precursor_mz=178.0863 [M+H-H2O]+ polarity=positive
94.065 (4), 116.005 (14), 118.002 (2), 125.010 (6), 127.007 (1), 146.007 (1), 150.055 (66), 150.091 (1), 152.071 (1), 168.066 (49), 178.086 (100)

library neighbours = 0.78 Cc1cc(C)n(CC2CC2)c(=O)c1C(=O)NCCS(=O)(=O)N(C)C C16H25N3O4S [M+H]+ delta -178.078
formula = C10H13NO3
fragments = 150.055 C8H8NO2+; 94.065 C6H8N+
groups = carboxylic acid; pyridine
smiles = CCn1c(C)cc(C)c(C(=O)O)c1=O
instrument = Orbitrap ID-X
collision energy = NCE 20%
